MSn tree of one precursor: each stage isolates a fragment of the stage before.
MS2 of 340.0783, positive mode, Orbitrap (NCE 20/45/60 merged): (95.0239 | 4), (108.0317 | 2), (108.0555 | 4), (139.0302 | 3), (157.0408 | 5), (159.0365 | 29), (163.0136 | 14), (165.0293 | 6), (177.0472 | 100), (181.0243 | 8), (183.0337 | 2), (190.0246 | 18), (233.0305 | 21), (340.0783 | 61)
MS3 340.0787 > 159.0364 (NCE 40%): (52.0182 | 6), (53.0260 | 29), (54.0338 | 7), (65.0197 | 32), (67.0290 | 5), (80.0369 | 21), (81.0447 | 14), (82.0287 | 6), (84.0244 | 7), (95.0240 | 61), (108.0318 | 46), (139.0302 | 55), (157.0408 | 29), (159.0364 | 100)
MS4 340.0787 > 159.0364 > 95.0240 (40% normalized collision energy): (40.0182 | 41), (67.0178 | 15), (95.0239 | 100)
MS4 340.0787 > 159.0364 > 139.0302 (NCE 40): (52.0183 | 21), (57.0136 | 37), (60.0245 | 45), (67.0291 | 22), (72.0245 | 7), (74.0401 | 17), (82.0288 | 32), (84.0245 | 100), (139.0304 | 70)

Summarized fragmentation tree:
C12H12F2N7OS+ -(C6H7N5S)-> C6H5F2N2O+ -(C2H2F2)-> C4H3N2O+
C12H12F2N7OS+ -(C6H7N5S)-> C6H5F2N2O+ -(FH)-> C6H4FN2O+
What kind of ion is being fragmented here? [M+H]+. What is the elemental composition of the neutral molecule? C12H11F2N7OS. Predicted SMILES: Cn1cc(-c2nsc(NC(=O)c3ccn(CC(F)F)n3)n2)cn1.
